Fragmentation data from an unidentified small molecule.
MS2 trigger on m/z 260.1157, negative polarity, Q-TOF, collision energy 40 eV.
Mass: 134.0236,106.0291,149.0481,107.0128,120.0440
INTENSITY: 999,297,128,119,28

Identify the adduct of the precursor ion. [M-H]-. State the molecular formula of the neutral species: C12H15N5O2. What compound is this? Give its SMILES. C(=O)(NC1CC1(C)C)c1n[nH]c2c(=O)n(C)cnc12.
